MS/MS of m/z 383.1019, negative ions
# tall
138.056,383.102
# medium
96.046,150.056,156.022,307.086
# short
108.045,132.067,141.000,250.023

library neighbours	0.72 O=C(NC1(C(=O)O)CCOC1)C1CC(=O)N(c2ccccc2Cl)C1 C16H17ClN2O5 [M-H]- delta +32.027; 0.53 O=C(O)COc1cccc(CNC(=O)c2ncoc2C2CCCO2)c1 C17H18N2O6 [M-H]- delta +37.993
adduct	[M-H]-
candidate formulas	C17H21ClN2O6 (+0.9 ppm), C16H16N8O2S (-6.6 ppm), C13H16F4N4O5 (+9.1 ppm); 163 CHNOPSFCl formulas within 10 ppm
formula	C17H21ClN2O6
smiles	c1cc(Cl)cc(N2CC(C(=O)NC(C)(COC)C(=O)O)CC2=O)c1OC
instrument	Bruker timsTOF Pro 2
collision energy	20 eV
ccs	192.1
